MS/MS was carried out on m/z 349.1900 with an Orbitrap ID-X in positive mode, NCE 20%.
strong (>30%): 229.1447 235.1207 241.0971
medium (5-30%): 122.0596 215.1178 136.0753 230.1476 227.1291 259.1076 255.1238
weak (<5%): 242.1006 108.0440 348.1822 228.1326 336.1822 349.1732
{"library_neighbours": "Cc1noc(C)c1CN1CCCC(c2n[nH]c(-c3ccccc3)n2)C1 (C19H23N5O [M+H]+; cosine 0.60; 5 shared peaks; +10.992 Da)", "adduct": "[M]+", "neutral_mass": "349.1903", "formula": "C20H23N5O", "fragments": "241.0971 C12H11N5O+, 229.1447 C13H17N4+, 227.1291 C13H15N4+, 136.0753 C8H10NO+, 122.0596 C7H8NO+"}
